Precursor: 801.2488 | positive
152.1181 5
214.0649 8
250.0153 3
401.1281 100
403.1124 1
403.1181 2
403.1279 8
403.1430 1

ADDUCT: [2M+H]+
FORMULA: C19H20N4O4S
PRECURSOR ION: C38H41N8O8S2+
FRAGMENTS: 152.1181 C8H14N3+
SMILES: O=C(Nc1ccc(S(=O)(=O)N2CCC(c3ncc[nH]3)CC2)cc1)c1ccco1
INSTRUMENT: Bruker timsTOF Pro 2
COLLISION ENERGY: 60 eV
CCS: 272.9
